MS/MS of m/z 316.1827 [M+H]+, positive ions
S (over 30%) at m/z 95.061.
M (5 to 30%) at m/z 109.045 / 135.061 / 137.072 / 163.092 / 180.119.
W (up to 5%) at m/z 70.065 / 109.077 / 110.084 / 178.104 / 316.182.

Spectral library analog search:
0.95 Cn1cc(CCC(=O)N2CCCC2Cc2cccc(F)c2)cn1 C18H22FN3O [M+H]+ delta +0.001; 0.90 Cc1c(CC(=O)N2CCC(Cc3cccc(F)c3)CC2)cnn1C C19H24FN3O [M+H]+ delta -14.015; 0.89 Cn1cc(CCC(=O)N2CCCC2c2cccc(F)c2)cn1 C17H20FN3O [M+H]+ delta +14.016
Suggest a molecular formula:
C18H22FN3O
Write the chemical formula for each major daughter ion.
180.119 C11H15FN+, 109.045 C7H6F+, 95.061 C5H7N2+
Which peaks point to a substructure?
109.045 = fluorobenzyl
Best-matching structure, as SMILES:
Cn1cc(CCC(=O)N2CCCC2Cc2ccc(F)cc2)cn1
MS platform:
Bruker timsTOF Pro 2
Energy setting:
40 eV
CCS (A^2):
167.0
